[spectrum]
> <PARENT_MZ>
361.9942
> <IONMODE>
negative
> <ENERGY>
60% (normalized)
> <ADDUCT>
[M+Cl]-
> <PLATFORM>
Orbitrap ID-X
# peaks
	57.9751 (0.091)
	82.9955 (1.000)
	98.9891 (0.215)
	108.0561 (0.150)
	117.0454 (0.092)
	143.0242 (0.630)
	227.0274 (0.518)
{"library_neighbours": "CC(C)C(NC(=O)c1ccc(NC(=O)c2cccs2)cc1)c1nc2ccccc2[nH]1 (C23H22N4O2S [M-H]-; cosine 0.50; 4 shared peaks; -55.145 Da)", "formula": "C14H9N5OS2", "rdbe": "13", "groups": "amide; benzene ring; thiophene", "smiles": "O=C(Nc1ccc(-c2nn3cnnc3s2)cc1)c1cccs1"}
